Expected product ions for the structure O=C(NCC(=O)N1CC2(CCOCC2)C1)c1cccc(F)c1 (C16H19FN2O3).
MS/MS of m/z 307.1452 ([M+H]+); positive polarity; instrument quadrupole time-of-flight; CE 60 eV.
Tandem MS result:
major, 30-100%	95.030 [C6H4F+]	123.025 [C7H4FO+]
moderate, 5-30%	74.015 [C6H2+]	75.023 [C6H3+]
minor, 0-5%	77.040	79.055 [C6H7+]	81.070 [C6H9+]
CCS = 176.0
